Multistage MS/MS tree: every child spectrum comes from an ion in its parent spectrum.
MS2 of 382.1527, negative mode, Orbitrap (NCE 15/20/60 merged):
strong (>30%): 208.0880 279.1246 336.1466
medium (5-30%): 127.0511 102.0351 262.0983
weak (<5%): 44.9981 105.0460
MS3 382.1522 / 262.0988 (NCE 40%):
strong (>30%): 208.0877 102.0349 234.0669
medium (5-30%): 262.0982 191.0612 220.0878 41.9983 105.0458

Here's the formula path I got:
C19H20N5O4-, minus C3H8N2O3 gives C16H12N3O-
Question: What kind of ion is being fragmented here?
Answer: [M+HCOO]-
Question: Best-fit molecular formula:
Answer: C18H19N5O2
Question: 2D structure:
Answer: CNC(=O)NCCC(=O)Nc1ccc(-n2ncc3ccccc32)cc1
